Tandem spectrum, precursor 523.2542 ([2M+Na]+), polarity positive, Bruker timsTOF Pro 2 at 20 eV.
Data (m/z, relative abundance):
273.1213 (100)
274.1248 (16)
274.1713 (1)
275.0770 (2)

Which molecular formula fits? C13H18N2O3. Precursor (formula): C26H36N4NaO6+. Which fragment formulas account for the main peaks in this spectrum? 273.1213 C13H18N2NaO3+.
